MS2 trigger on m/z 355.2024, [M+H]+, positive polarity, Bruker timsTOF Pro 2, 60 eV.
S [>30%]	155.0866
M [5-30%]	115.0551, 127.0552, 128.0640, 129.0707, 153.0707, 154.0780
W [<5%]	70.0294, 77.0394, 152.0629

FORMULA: C21H26N2O3
SMILES: Cc1ccc(CNC(=O)N2CCOC3(CCOCC3)C2)c2ccccc12
